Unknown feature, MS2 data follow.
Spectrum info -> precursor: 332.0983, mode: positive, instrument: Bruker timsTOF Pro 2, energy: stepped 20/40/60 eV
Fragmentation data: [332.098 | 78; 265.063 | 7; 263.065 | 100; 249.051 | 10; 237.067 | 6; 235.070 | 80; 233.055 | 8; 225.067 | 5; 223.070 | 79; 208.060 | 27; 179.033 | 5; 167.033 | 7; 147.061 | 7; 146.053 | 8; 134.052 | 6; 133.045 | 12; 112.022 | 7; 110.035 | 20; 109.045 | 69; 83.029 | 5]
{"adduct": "[M+H]+", "neutral_mass": "331.0903", "diagnostic_ions": "109.045 = fluorobenzyl", "formula": "C15H14FN5OS", "smiles": "c1(Cc2sc(NC(=O)Cn3cncn3)nc2C)cccc(F)c1"}
